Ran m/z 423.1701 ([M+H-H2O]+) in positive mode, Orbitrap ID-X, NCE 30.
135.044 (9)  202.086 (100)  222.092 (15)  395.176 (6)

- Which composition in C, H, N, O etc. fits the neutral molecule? C27H24N2O4
- MS2 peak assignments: 395.176 C26H23N2O2+, 222.092 C15H12NO+, 202.086 C12H12NO2+, 135.044 C8H7O2+
- Unsaturation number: 17
- Connectivity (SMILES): COc1ccc(-c2nc(CN3C(=O)C(O)(c4ccc(C)cc4)c4ccccc43)c(C)o2)cc1
